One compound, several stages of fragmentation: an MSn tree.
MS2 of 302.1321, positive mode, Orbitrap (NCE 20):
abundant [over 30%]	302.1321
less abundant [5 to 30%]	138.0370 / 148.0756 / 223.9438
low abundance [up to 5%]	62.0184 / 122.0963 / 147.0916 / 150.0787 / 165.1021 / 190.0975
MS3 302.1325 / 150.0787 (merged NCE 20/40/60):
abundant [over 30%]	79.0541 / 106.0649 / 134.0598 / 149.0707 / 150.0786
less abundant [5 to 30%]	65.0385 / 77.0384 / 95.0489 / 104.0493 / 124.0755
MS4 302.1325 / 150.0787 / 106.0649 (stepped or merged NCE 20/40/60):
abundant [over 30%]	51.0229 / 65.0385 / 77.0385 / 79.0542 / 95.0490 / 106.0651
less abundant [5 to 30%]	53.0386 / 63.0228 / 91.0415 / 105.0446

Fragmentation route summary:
C16H20N3OS+, minus C8H10NS gives C8H10N2O+, minus CH2NO gives C7H8N+
Adduct	[M+H]+
Formula	C16H19N3OS
Smiles	C(=O)(NN=Cc1ccc(CC)s1)c1cccc(N(C)C)c1
Name	3-(dimethylamino)-N'-[(5-ethyl-2-thienyl)methylene]benzohydrazide
